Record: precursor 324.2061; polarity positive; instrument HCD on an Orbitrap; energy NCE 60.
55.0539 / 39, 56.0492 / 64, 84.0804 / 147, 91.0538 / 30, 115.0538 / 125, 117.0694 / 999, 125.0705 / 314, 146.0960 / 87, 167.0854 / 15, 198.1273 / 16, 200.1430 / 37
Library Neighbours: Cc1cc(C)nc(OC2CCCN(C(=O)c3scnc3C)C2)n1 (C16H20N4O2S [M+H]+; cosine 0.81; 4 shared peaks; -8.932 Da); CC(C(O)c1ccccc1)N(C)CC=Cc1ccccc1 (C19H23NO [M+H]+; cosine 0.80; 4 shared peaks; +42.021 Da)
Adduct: [M+H]+
Candidate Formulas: C10H23F2N9O (-1.7 ppm), C13H22FN9 (+1.9 ppm), C20H25N3O (-2.9 ppm), C14H30ClN3O3 (+3.9 ppm), C13H30N3O4P (+4.4 ppm); 8 CHNOPSFCl formulas within 5 ppm
Formula: C20H25N3O
Fragments: 200.1430 C14H18N+; 146.0960 C10H12N+; 125.0705 C6H9N2O+; 117.0694 C9H9+; 115.0538 C9H7+; 84.0804 C5H10N+; 56.0492 C3H6N+; 55.0539 C4H7+
Groups: tertiary amine, benzene ring, piperidine, pyrimidine
Smiles: CCc1cnc(OC2CCN(C3Cc4ccccc4C3)CC2)nc1
Name: 2-{[1-(2,3-dihydro-1H-inden-2-yl)piperidin-4-yl]oxy}-5-ethylpyrimidine
